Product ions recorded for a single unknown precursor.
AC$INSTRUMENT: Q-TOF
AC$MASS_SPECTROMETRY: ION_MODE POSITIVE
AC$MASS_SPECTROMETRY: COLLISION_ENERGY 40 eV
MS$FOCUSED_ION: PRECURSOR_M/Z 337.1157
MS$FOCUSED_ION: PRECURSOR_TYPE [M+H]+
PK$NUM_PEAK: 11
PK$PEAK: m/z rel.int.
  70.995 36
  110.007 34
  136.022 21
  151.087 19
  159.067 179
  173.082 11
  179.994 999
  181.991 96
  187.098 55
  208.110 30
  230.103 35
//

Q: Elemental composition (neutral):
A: C15H20N4OS2
Q: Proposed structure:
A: NC(=O)CN1CCC(NCc2cnc(-c3cccs3)s2)CC1
